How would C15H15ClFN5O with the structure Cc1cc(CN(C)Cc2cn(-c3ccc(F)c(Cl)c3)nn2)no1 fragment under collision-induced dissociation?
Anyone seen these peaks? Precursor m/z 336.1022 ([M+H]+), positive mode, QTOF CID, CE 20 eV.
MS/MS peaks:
(82.0659 3)
(121.0766 3)
(127.0872 40)
(139.0875 25)
(147.0480 2)
(153.1028 22)
(163.0864 4)
(172.0330 2)
(182.0173 100)
(196.0330 6)
(211.0440 9)
(212.0510 9)
(213.0588 2)
(225.0597 82)
(239.0385 2)
(253.0657 5)
(265.0544 8)
(293.0725 2)
(308.0969 45)
(336.1037 21)
Collision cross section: 180.8
